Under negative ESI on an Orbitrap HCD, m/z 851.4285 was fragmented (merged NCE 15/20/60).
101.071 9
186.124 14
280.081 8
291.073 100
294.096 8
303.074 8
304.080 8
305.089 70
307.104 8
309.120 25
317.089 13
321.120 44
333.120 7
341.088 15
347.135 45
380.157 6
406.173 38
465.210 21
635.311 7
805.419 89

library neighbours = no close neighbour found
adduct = [M+HCOO]-
formula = C42H56F2N8O6
fragments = 805.419 C42H55F2N8O6-; 186.124 C8H16N3O2-; 101.071 C4H9N2O-
rdbe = 18
class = Carboxylic acids and derivatives / Amino acids, peptides, and analogues
groups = amide; alcohol; secondary amine; benzene ring; indole; pyrrolidine; aryl fluoride
smiles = CCC(NC(=O)C(C)NC)C(=O)N1CC(O)CC1Cc1c(-c2[nH]c3cc(F)ccc3c2CC2CC(O)CN2C(=O)C(CC)NC(=O)C(C)NC)[nH]c2cc(F)ccc12
name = Birinapant
